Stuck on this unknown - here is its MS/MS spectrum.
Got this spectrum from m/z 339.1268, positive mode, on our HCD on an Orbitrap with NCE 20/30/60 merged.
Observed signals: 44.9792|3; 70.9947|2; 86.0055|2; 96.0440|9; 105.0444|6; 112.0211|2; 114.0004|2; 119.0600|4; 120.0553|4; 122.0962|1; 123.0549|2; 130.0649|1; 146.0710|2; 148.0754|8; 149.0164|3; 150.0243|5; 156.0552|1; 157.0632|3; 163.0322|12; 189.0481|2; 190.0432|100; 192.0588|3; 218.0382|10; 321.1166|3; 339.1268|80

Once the [M+H]+ adduct is accounted for, M = 339.1268 - 1.0073 = 338.1195 Da.
Formula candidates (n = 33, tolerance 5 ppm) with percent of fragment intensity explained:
C17H20ClFN2O2 -0.6 ppm, 89%
C10H14N10O4 -1.3 ppm, 90%
C18H18N4OS -1.8 ppm, 100%
C12H17F3N4O4 -2.0 ppm, 88%
C13H21F2N2O4P -3.5 ppm, 88%
m/z 86.0055 fits C18H18N4OS (as C3H4NS+) and rules out C10H14N10O4.
Most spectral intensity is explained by C18H18N4OS; it sits at -1.8 ppm with RDBE 12.
Identify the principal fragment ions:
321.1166 C18H17N4S+, loss of water (H2O)
218.0382 C10H8N3OS+, loss of C8H11N
190.0432 C9H8N3S+, loss of C9H11NO
148.0754 C9H10NO+, loss of C9H9N3S
Pieces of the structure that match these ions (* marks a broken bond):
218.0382 *C(=O)Cc1csc(Nc2ccccn2)n1
190.0432 *Cc1csc(Nc2ccccn2)n1
148.0754 *C(=O)Nc1ccccc1CC
Conclusion: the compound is c1ccc(Nc2nc(CC(=O)Nc3ccccc3CC)cs2)nc1, formula C18H18N4OS.
